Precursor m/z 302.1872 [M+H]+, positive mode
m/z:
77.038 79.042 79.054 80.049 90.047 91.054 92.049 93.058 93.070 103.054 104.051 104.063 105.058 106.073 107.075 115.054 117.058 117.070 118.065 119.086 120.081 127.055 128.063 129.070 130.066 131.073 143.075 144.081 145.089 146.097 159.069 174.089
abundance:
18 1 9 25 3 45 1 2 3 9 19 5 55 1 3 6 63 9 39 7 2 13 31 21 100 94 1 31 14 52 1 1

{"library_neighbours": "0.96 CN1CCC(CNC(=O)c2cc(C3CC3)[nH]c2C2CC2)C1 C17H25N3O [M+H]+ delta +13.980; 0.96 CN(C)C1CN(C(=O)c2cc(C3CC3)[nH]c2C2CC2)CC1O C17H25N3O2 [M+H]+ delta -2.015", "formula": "C17H23N3O2", "groups": "amide; lactam", "smiles": "CC1C(=O)NCCCN1C(=O)c1cc(C2CC2)[nH]c1C1CC1", "instrument": "Bruker timsTOF Pro 2", "collision_energy": "60 eV", "ccs": "175.6"}
